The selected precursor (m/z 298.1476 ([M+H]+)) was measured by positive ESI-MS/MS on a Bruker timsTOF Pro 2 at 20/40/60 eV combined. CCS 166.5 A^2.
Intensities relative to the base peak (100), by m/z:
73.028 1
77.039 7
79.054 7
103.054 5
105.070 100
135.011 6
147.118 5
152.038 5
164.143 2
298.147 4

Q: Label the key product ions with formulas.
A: 105.070 C8H9+; 79.054 C6H7+; 77.039 C6H5+
Q: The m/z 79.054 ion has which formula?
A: C6H7+
Q: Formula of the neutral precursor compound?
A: C15H23NO3S
Q: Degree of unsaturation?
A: 5
Q: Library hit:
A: 3-methanesulfonyl-N-[1-(4-methylphenyl)butan-2-yl]propanamide
Q: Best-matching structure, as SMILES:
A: CCC(Cc1ccc(C)cc1)NC(=O)CCS(C)(=O)=O
